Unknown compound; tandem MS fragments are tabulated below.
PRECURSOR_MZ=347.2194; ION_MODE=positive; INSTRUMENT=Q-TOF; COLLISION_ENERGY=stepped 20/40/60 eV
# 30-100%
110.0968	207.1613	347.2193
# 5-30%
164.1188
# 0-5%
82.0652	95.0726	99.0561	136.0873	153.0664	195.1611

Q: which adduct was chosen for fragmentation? [M+H]+. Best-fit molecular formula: C17H26N6O2. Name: 3-{3-[(3,5-dimethyl-1H-1,2,4-triazol-1-yl)methyl]piperidin-1-yl}-N-(5-methyl-1,2-oxazol-3-yl)propanamide. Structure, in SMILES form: N1(CCC(=O)Nc2cc(C)on2)CCCC(Cn2nc(C)nc2C)C1.
